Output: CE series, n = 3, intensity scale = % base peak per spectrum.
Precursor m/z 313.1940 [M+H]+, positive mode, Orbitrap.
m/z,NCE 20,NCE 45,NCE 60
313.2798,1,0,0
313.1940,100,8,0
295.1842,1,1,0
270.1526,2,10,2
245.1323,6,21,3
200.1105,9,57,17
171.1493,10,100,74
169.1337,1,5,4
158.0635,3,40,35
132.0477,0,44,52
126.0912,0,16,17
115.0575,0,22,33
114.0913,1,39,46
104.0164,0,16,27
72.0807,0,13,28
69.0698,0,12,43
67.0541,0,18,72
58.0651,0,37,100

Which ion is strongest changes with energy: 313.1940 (C16H29N2O2S+) at the low end, 58.0651 (C3H8N+) at the high end.
1. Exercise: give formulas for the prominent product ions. 245.1323 C11H21N2O2S+, 200.1105 C10H18NOS+, 171.1493 C9H19N2O+, 158.0635 C7H12NOS+, 132.0477 C5H10NOS+, 126.0912 C7H12NO+, 115.0575 C6H11S+, 114.0913 C6H12NO+
2. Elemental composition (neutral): C16H28N2O2S
3. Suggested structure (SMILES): O=C(CSC1CCCC1)N1CCCN(C2CCOC2)CC1
4. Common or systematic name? 2-(cyclopentylsulfanyl)-1-[4-(oxolan-3-yl)-1,4-diazepan-1-yl]ethan-1-one
